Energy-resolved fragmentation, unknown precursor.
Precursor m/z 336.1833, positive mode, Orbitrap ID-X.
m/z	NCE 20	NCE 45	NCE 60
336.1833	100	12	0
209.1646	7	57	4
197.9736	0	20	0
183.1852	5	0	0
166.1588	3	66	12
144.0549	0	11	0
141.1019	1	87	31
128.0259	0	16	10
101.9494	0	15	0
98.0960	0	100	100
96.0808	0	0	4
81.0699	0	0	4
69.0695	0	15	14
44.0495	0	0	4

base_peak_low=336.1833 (C18H27ClN3O+); base_peak_high=98.0960 (C6H12N+)
Question: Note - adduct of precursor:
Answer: [M+H]+
Question: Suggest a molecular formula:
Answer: C18H26ClN3O
Question: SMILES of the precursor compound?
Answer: O=C(NCC1CCN(C2CCCC2)CC1)Nc1ccccc1Cl
Question: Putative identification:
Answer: 1-(2-Chlorophenyl)-3-((1-cyclopentylpiperidin-4-yl)methyl)urea
